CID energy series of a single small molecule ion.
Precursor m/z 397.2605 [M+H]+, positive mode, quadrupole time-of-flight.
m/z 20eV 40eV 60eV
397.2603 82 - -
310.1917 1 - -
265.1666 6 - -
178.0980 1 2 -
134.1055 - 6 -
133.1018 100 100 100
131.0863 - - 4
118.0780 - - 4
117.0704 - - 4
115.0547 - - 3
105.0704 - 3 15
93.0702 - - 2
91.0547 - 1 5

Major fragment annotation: 133.1018 C10H13+, 105.0704 C8H9+. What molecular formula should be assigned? C23H32N4O2. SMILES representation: Cc1cc(C)c(CNCC2CCn3ncc(C(=O)N4CCOCC4)c3C2)c(C)c1.
